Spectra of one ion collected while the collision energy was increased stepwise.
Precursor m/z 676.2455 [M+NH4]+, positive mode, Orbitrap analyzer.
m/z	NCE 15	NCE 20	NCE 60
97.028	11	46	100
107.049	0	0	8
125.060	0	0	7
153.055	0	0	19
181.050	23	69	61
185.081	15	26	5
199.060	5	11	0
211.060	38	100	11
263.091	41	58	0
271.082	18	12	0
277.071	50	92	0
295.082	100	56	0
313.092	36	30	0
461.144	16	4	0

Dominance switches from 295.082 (C14H15O7+) to 97.028 (C5H5O2+) across the collision energy range.
1. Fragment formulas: 313.092 C14H17O8+, 295.082 C14H15O7+, 277.071 C14H13O6+, 271.082 C12H15O7+, 263.091 C14H15O5+, 211.060 C10H11O5+, 199.060 C9H11O5+, 185.081 C9H13O4+
2. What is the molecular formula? C29H38O17
3. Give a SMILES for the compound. COc1cc(C(=O)OCC2(O)COC(OCC3OC(Oc4c(OC)cc(CO)cc4OC)C(O)C(O)C3O)C2O)cc(OC)c1O
